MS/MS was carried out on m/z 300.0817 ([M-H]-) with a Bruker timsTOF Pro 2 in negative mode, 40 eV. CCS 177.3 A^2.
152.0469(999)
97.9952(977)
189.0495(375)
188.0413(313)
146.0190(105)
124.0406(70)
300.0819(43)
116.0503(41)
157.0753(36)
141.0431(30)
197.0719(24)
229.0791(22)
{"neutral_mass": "301.0885", "formula": "C15H15N3O2S", "precursor_ion": "C15H14N3O2S-", "fragments": "189.0495 C10H9N2S-, 188.0413 C10H8N2S-, 97.9952 C3H2N2S-", "smiles": "O=C1CCC(C(=O)Nc2nc(Cc3ccccc3)cs2)N1", "name": "(2R)-N-(4-benzyl-1,3-thiazol-2-yl)-5-oxopyrrolidine-2-carboxamide"}
